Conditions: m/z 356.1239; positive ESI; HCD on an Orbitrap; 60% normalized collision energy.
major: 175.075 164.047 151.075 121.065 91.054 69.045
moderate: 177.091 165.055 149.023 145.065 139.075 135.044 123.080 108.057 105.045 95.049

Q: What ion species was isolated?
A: [M+H]+
Q: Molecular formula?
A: C18H17N3O5
Q: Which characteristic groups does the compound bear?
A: ketone; methoxy; benzene ring; pyridine
Q: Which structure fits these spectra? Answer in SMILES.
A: COc1ccc(OC)c(C(=O)Cn2cccc(-c3nc(C)no3)c2=O)c1
